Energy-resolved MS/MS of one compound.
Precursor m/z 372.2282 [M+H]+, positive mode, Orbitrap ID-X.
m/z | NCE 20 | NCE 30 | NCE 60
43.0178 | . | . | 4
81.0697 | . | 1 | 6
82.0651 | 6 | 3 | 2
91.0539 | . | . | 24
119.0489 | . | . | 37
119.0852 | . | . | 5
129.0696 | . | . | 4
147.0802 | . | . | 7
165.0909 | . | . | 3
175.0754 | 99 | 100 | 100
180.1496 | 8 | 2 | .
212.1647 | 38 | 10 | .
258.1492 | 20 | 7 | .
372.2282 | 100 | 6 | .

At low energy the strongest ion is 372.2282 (C21H30N3O3+), but at high energy 175.0754 (C11H11O2+) outgrows it.
{"fragments": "258.1492 C16H20NO2+; 175.0754 C11H11O2+; 119.0489 C8H7O+; 91.0539 C7H7+", "formula": "C21H29N3O3", "smiles": "CCN1CCN(C2CCN(C(=O)c3cccc(C4CCOC4)c3)CC2)C1=O"}
